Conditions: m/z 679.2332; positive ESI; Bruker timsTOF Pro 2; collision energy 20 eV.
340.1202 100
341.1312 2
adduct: [2M+H]+
formula: C17H14FN5O2
fragments: 340.1202 C17H15FN5O2+
